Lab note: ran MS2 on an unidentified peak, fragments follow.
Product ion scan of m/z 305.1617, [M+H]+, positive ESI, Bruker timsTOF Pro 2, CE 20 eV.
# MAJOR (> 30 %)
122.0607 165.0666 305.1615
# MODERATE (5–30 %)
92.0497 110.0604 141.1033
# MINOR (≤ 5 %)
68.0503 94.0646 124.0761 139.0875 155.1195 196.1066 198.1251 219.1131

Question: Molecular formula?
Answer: C15H20N4O3
Question: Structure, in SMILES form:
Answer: COc1ncccc1CNC(=O)N(C)Cc1c(C)noc1C
